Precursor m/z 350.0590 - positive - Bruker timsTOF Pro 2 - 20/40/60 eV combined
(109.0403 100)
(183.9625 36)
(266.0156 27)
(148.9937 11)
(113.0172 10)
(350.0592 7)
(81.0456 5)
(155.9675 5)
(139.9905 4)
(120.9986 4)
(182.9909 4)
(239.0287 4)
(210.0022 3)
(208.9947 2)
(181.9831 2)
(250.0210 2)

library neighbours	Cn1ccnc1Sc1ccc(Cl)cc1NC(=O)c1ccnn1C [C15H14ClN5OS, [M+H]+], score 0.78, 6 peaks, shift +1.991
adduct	[M+H]+
formula	C13H12ClN7OS
fragments	266.0156 C11H9ClN3OS+; 183.9625 C7H3ClNOS+; 155.9675 C6H3ClNS+; 120.9986 C6H3NS+; 109.0403 C5H5N2O+; 81.0456 C4H5N2+
smiles	Cn1nccc1C(=O)Nc1cc(Cl)ccc1Sc1nnnn1C
